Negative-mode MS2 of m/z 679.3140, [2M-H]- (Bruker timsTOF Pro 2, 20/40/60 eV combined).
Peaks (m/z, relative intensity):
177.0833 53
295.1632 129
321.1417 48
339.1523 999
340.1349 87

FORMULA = C17H22F2N2O3
SMILES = CC(C)(CC(=O)O)CC(=O)NC1CCN(c2ccc(F)cc2F)C1
